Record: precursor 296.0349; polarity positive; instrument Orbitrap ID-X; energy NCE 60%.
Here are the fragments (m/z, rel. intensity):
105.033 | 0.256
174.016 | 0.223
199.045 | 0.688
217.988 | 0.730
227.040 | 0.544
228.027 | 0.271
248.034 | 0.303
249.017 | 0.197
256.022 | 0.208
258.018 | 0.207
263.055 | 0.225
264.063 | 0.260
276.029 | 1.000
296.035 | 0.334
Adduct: [M+H-H2O]+
Formula: C14H10F3NO2S
Groups: carboxylic acid; aniline nitrogen; benzene ring; trifluoromethyl
Smiles: Nc1cc(C(F)(F)F)ccc1Sc1ccccc1C(=O)O
